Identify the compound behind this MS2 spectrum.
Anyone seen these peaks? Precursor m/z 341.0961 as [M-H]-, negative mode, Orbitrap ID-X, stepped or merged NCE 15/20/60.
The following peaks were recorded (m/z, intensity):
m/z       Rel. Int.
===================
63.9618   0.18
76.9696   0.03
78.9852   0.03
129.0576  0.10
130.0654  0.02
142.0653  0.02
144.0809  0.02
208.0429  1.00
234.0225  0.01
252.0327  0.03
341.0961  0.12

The [M-H]- assignment implies a neutral mass of 341.0961 + 1.0073 = 342.1034 Da.
Got 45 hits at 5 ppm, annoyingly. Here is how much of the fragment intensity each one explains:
C18H18N2O3S -1.3 ppm, 98%
C9H20FN6O3PS -1.6 ppm, 100%
C12H19N6O2PS +1.7 ppm, 97%
C13H18F4N2O2S +2.5 ppm, 98%
C11H15FN8O2S +3.2 ppm, 99%
Candidate C18H18N2O3S preferred (-1.3 ppm, RDBE 11); candidates such as C9H20FN6O3PS achieve the same coverage only with more heteroatom kinds.
The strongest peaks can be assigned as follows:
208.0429 C10H10NO2S-, loss of C8H7NO
129.0576 C9H7N-, loss of C9H10NO3S
63.9618 O2S-, loss of C18H17N2O
Observed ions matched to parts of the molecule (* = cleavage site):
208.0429 *CS(=O)(=O)c1cn(C)c2ccccc12
129.0576 *c1cn(C)c2ccccc12
So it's Cc1ccc(NC(=O)CS(=O)(=O)c2cn(C)c3ccccc23)cc1, which fits C18H18N2O3S.
